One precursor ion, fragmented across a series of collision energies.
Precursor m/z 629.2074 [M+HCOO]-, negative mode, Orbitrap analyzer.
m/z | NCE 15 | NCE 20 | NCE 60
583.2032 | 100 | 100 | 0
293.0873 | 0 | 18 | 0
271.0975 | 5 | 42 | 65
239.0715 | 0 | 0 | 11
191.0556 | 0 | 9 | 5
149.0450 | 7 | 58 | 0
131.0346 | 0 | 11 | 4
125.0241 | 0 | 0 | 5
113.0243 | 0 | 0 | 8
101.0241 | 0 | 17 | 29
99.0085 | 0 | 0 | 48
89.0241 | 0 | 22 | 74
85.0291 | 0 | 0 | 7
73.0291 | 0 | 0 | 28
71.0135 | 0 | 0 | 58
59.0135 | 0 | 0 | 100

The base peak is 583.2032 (C27H35O14-) when the collision energy is low and 59.0135 (C2H3O2-) when it is high.
{"formula": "C27H36O14", "smiles": "COc1c2c(cc3oc(C)cc(=O)c13)OC(C(C)(C)OC1OC(COC3OCC(O)(CO)C3O)C(O)C(O)C1O)C2"}
